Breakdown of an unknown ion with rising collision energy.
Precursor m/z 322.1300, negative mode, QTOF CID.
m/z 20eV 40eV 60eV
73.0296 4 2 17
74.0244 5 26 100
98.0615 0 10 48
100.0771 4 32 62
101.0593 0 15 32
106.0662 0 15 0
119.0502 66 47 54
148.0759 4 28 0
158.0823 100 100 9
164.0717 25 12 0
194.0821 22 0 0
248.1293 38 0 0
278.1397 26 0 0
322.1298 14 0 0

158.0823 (C7H12NO3-) dominates at low energy and 74.0244 (C2H4NO2-) at high energy.
What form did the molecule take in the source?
[M-H]-
Fragment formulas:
278.1397 C15H20NO4-, 248.1293 C14H18NO3-, 194.0821 C10H12NO3-, 164.0717 C9H10NO2-, 158.0823 C7H12NO3-, 148.0759 C9H10NO-, 119.0502 C8H7O-, 106.0662 C7H8N-
Composition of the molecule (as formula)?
C16H21NO6
Can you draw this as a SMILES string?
COc1ccc(CNC(=O)COCC2CCCO2)cc1C(=O)O
